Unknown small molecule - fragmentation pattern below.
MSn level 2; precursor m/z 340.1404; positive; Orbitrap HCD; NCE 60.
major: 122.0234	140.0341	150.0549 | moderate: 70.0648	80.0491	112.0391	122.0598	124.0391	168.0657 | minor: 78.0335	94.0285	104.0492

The [M+H]+ assignment implies a neutral mass of 340.1404 - 1.0073 = 339.1331 Da.
Accurate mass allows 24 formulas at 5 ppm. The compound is C17H17N5O3 (0.0 ppm, 12 rings plus double bonds).
Key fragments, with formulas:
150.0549 C8H8NO2+, loss of C9H10N4O
124.0391 C6H6NO2+, loss of C11H12N4O
122.0598 C7H8NO+, loss of C10H10N4O2
122.0234 C6H4NO2+, loss of C11H14N4O
112.0391 C5H6NO2+, loss of C12H12N4O
80.0491 C5H6N+, loss of C12H12N4O3
70.0648 C4H8N+, loss of C13H10N4O3; pyrrolinium (proline/pyrrolidine immonium)
Fragmentation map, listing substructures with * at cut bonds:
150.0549 *C(=O)c1cccnc1OCC
124.0391 *Oc1ncccc1C(*)=O
122.0598 *c1cccnc1OCC
122.0234 *Oc1ncccc1C(*)=O
Solution: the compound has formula C17H17N5O3 and SMILES C1(Oc2nccnc2C#N)CCN(C(=O)c2cccnc2OCC)C1.
